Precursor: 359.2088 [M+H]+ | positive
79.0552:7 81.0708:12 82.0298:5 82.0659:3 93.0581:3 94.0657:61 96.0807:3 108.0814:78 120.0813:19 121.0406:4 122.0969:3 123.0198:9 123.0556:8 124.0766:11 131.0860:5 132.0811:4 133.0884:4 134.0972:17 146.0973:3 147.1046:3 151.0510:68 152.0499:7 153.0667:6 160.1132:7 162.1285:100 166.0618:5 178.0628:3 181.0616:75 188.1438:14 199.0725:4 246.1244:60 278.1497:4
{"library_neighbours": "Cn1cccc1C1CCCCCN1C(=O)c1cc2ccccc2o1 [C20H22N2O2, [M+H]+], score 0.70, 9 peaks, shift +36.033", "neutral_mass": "358.2005", "formula": "C19H26N4O3", "fragments": "181.0616 C8H9N2O3+, 162.1285 C11H16N+, 108.0814 C7H10N+", "smiles": "c1(C2CCCCCN2C(=O)c2ccc(=O)n(CCOC)n2)cccn1C", "instrument": "Bruker timsTOF Pro 2", "collision_energy": "40 eV", "ccs": "180.5"}
